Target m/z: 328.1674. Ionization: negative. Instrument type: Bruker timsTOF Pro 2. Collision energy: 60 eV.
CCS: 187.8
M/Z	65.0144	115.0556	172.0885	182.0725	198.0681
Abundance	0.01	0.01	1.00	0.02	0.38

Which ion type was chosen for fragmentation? [M-H]-
Formula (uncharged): C18H23N3O3
What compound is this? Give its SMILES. Cc1ccccc1-c1cc(NC(=O)C(C)OCC2CCCO2)[nH]n1
Name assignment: N-[3-(2-methylphenyl)-1H-pyrazol-5-yl]-2-[(oxolan-2-yl)methoxy]propanamide
